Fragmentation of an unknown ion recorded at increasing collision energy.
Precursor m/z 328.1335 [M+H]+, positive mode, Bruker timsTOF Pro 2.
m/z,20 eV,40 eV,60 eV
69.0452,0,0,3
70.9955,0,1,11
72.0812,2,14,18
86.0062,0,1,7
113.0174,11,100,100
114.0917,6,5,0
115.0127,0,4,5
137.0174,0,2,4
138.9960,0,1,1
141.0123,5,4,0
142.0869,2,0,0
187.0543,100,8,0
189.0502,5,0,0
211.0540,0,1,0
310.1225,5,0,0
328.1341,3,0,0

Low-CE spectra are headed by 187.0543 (C7H11N2O2S+); high-CE spectra are headed by 113.0174 (C4H5N2S+).
Question: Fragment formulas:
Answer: 187.0543 C7H11N2O2S+, 113.0174 C4H5N2S+, 72.0812 C4H10N+
Question: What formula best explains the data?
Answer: C14H21N3O4S
Question: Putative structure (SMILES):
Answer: O=C(Cc1csc(NC(=O)C(NC(C)=O)C(C)C)n1)OCC
